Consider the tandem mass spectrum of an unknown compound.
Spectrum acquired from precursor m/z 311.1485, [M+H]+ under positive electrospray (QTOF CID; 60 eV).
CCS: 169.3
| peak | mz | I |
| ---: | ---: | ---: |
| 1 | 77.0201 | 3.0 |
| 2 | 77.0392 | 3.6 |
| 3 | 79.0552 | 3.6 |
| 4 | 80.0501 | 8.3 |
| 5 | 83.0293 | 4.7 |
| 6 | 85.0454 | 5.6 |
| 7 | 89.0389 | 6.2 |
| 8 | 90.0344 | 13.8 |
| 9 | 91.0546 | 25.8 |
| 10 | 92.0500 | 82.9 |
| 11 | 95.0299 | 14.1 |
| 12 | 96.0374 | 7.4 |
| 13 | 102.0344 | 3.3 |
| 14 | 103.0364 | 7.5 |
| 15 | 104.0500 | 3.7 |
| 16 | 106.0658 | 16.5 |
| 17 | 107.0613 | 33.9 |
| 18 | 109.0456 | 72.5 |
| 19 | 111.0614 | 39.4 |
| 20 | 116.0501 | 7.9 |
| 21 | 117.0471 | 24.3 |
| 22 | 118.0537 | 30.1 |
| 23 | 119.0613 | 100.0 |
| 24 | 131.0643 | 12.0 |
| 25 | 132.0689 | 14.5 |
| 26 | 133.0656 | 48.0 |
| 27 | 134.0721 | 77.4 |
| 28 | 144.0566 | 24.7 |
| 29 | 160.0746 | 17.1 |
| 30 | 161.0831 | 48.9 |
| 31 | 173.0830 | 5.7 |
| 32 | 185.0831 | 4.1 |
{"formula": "C15H17F3N4", "smiles": "FC(F)(F)C1CCCC(Nc2cccc(-c3nnc[nH]3)c2)C1"}
